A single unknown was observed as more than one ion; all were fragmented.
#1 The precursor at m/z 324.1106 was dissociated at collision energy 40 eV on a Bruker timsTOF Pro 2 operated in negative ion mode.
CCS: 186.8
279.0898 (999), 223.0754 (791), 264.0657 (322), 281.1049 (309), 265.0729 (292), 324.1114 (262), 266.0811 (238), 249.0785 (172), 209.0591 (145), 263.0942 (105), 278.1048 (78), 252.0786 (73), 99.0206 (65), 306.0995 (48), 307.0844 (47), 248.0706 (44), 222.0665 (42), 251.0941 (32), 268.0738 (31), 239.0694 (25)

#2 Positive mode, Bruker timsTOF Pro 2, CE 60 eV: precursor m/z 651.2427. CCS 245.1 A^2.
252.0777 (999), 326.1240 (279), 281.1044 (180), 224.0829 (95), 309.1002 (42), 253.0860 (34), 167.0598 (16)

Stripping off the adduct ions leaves 325.1179 from 324.1106 as [M-H]-, 325.1177 from 651.2427 as [2M+H]+.
FORMULA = C16H15N5O3
FRAGMENTS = from the [2M+H]+ precursor, 326.1240 C16H16N5O3+, 281.1044 C15H13N4O2+, 252.0777 C14H10N3O2+, 224.0829 C13H10N3O+
NAME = 2-[(3-{1-methyl-2-oxo-1H,2H,3H-imidazo[4,5-b]pyridin-6-yl}phenyl)formamido]acetamide
SMILES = Cn1c(=O)[nH]c2ncc(-c3cccc(C(=O)NCC(N)=O)c3)cc21
